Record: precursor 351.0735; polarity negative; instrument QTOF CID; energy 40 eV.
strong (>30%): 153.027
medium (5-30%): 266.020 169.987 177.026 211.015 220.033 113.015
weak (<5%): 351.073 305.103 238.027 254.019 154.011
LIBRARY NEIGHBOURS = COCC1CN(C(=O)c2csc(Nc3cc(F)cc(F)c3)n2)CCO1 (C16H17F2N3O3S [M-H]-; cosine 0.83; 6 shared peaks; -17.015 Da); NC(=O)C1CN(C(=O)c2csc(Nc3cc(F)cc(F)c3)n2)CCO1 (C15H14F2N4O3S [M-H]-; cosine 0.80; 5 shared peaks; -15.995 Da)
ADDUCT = [M-H]-
FORMULA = C15H14F2N4O2S
PRECURSOR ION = C15H13F2N4O2S-
SMILES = CNC(=O)C1CN(C(=O)c2csc(Nc3cc(F)cc(F)c3)n2)C1
